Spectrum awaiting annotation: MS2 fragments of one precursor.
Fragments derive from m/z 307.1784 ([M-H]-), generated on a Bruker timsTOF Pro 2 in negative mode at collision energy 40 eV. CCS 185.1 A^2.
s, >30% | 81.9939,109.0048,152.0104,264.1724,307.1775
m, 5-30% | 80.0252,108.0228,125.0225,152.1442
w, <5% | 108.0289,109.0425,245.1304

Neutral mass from [M-H]-: 307.1784 + 1.0073 = 308.1857 Da.
With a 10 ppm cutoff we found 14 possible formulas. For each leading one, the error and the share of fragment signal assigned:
C12H25FN4O4 -1.0 ppm, 35%
C15H24N4O3 +2.7 ppm, 97%
C10H25ClN8O +5.5 ppm, 95%
C9H25N8O2P +6.1 ppm, 53%
Rather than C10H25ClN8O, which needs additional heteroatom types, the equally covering C15H24N4O3 is selected (+2.7 ppm, RDBE 6).
Going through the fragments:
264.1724 C14H22N3O2-, loss of isocyanic acid (CHNO)
152.1442 C10H18N-, loss of C5H5N3O3
152.0104 C5H2N3O3-, loss of C10H21N
109.0048 C4HN2O2-, loss of C11H22N2O
80.0252 C3H2N3-, loss of C12H21NO3
Fragmentation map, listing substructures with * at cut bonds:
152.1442 *N1CCC(CCC(C)C)CC1
152.0104 *C(=O)c1[nH]c(=O)[nH]c(=O)c1N
109.0048 *c1[nH]c(=O)[nH]c(=O)c1*
Record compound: 5-amino-6-[4-(3-methylbutyl)piperidine-1-carbonyl]-1,2,3,4-tetrahydropyrimidine-2,4-dione [C15H24N4O3] CC(C)CCC1CCN(C(=O)c2[nH]c(=O)[nH]c(=O)c2N)CC1
